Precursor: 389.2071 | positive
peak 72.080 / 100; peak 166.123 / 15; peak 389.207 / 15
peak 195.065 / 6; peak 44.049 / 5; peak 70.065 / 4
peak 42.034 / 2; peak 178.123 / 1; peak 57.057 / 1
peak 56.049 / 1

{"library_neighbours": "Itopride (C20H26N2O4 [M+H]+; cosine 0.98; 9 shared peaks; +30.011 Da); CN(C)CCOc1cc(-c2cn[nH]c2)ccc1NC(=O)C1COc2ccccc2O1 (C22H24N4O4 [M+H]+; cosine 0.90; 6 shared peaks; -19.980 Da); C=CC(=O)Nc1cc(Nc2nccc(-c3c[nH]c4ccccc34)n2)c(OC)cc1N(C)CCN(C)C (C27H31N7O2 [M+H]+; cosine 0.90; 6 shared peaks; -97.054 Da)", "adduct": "[M+H]+", "formula": "C21H28N2O5", "fragments": "195.065 C10H11O4+; 166.123 C10H16NO+; 72.080 C4H10N+; 70.065 C4H8N+; 44.049 C2H6N+", "class": "Benzenoids > Benzene and substituted derivatives > Benzoic acids and derivatives", "smiles": "COc1cc(C(=O)NCc2ccc(OCCN(C)C)cc2)cc(OC)c1OC", "name": "trimethobenzamide", "instrument": "Orbitrap ID-X", "collision_energy": "NCE 20/30/60 merged"}
